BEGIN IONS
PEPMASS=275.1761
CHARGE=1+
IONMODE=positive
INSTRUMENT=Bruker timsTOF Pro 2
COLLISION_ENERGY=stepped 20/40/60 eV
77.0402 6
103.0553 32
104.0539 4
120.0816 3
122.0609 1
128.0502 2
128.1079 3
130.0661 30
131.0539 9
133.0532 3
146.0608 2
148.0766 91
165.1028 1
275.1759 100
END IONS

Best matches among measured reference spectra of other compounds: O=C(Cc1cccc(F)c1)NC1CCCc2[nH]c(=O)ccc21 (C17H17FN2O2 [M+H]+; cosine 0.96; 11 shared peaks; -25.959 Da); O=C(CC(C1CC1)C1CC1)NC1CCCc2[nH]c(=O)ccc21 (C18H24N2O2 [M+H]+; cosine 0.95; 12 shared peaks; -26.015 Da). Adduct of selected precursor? [M+H]+. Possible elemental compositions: C13H23FN2O3 (-1.6 ppm), C16H22N2O2 (+2.5 ppm), C11H22F4N2O (+7.3 ppm); 9 CHNOPSFCl formulas within 10 ppm. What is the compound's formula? C16H22N2O2. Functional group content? amide; pyridine. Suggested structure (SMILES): O=C(CC1CCCC1)NC1CCCc2[nH]c(=O)ccc21.
